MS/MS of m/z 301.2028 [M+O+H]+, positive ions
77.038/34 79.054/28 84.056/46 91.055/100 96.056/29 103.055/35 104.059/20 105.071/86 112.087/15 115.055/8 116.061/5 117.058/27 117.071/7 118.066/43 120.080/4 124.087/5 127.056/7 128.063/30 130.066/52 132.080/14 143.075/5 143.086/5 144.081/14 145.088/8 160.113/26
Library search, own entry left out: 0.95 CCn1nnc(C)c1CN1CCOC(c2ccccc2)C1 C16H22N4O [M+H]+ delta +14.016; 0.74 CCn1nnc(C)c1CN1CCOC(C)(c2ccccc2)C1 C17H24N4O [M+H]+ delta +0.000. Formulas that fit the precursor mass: C17H24N4 (+1.8 ppm), C16H29ClN2 (-4.6 ppm), C11H26F2N4O2 (-6.2 ppm), C16H28O4 (+6.5 ppm); 6 CHNOPSFCl formulas within 10 ppm. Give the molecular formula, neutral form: C17H24N4. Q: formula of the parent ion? C17H25N4O+. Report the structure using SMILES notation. Cc1n[nH]cc1CNCc1ccccc1CN1CCCC1. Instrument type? Bruker timsTOF Pro 2. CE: 60 eV. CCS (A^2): 179.0.
